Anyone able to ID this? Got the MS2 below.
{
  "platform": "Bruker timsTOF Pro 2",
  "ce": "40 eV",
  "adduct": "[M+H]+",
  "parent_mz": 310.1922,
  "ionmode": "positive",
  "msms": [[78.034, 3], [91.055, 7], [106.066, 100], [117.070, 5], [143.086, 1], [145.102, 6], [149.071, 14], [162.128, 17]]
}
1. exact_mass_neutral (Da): 309.1841
2. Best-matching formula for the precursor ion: C19H24N3O+
3. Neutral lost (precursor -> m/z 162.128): C8H8N2O
4. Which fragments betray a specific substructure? 91.055 = benzyl/tropylium
5. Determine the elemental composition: C19H23N3O
6. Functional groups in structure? urea; benzene ring; pyridine; pyrrolidine
7. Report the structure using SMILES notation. N1(C(=O)NC(C)c2ccccn2)CCC(Cc2ccccc2)C1
